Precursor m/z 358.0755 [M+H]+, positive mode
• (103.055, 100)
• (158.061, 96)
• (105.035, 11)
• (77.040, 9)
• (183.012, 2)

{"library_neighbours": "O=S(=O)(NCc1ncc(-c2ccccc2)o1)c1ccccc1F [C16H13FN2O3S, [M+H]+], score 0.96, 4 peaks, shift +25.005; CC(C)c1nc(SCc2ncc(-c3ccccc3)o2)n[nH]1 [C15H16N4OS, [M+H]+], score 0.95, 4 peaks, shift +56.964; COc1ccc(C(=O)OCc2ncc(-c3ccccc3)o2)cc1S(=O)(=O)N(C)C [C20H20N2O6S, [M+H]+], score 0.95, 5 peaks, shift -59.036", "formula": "C18H15NO5S", "precursor_ion": "C18H16NO5S+", "fragments": "158.061 C10H8NO+; 105.035 C7H5O+; 77.040 C6H5+", "diagnostic_ions": "105.035 = benzoyl; 77.040 = phenyl", "groups": "ester; sulfone; benzene ring", "smiles": "CS(=O)(=O)c1cccc(C(=O)OCc2ncc(-c3ccccc3)o2)c1", "instrument": "Bruker timsTOF Pro 2", "collision_energy": "20/40/60 eV combined", "ccs": "193.0"}
